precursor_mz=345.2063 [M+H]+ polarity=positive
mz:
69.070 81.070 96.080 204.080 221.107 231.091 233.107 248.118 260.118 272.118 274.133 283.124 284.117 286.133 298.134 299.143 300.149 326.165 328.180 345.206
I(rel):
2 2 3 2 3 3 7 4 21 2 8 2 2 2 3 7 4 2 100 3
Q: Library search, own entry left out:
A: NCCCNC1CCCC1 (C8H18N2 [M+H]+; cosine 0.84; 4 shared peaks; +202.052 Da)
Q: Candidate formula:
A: C22H24N4
Q: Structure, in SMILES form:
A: c1(-c2ccccc2)ncc(N2CCC(CN)CC2)nc1-c1ccccc1
Q: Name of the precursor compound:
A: 1-(5,6-DIPHENYL-2-PYRAZINYL)-4-PIPERIDINEMETHANAMINE
Q: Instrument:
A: Orbitrap ID-X
Q: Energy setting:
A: NCE 45%
